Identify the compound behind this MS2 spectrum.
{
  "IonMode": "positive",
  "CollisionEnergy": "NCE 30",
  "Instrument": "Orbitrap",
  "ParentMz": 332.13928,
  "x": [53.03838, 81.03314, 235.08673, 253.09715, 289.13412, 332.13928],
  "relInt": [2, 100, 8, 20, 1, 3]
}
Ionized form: [M+H]+
Which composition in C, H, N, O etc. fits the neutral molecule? C20H17N3O2
Structure, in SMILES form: Cc1ccc(-c2c(C(=O)NCc3ccco3)nc3ccccn23)cc1
Compound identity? N-[(FURAN-2-YL)METHYL]-3-(4-METHYLPHENYL)IMIDAZO[1,2-A]PYRIDINE-2-CARBOXAMIDE
